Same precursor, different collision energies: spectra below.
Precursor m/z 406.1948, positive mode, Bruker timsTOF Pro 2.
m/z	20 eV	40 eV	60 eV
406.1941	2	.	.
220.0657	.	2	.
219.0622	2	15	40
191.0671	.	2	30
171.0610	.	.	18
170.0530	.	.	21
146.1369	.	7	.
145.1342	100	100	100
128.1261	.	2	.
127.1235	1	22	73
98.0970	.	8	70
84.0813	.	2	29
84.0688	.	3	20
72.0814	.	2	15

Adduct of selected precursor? [M+H]+. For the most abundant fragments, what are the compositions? 219.0622 C13H9F2O+; 191.0671 C12H9F2+; 171.0610 C12H8F+; 145.1342 C7H17N2O+; 127.1235 C7H15N2+; 98.0970 C6H12N+; 84.0813 C5H10N+; 84.0688 C4H8N2+. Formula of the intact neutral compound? C21H25F2N3O3. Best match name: N-{[3-fluoro-4-(2-fluorophenoxy)phenyl]methyl}-4-[(2S)-2-hydroxypropyl]piperazine-1-carboxamide. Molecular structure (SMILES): CC(O)CN1CCN(C(=O)NCc2ccc(Oc3ccccc3F)c(F)c2)CC1.
